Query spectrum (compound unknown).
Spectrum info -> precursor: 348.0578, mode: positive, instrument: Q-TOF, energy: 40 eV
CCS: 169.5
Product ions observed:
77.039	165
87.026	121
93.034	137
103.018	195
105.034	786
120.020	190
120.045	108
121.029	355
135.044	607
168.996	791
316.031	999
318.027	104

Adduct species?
[M+H]+
Anyone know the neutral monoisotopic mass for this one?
347.0497
Which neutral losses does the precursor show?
CH4O (methanol) to 316.031
Which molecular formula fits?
C13H17NO6S2
Structure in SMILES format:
COC(=O)c1cccc(S(=O)(=O)NCC2CCS(=O)(=O)C2)c1
